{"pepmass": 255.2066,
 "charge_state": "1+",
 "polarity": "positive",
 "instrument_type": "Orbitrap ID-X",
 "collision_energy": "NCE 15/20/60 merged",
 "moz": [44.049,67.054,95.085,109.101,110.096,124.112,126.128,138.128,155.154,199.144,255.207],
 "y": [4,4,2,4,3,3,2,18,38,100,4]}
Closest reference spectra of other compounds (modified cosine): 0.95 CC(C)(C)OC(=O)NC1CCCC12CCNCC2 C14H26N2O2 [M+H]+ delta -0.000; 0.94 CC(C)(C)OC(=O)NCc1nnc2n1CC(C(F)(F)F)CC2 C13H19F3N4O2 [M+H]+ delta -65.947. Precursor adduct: [M+H]+. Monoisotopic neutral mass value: 254.1994. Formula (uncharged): C14H26N2O2. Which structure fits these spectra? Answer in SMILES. CC(C)(C)OC(=O)N1CCC2(CCCNC2)CC1.
